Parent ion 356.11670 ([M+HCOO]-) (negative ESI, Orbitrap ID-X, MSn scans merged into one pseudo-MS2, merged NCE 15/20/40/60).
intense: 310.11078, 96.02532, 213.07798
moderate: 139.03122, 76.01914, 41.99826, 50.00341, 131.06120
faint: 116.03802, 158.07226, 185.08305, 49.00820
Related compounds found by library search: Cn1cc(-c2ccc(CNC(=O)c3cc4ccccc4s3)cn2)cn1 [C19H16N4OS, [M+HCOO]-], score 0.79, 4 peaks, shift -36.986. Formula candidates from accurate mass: C16H14FN5O (+0.8 ppm), C12H19F2NO6 (+1.5 ppm), C15H21NO4S (-2.0 ppm), C16H22FNS2 (+2.3 ppm); 15 CHNOPSFCl formulas within 5 ppm. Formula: C16H14FN5O. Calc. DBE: 12. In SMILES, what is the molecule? Cn1cc(-c2ncccc2CNC(=O)c2cncc(F)c2)cn1.
